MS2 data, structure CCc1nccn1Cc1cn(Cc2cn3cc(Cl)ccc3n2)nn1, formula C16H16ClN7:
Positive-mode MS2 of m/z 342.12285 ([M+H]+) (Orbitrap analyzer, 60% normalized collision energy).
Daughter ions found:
{"Mz": [82.05220,97.07568,130.00516,139.00554,155.06012,165.02125,166.02913,191.03709],
 "int": [52,353,159,623,161,1000,90,89]}
